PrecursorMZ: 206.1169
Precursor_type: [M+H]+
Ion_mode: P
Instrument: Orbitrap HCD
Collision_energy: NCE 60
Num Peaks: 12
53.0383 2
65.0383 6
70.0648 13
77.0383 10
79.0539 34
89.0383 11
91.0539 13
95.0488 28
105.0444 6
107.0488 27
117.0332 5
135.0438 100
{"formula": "C12H15NO2", "groups": "carboxylic acid, tertiary amine, benzene ring, pyrrolidine", "smiles": "O=C(O)c1cccc(CN2CCCC2)c1"}
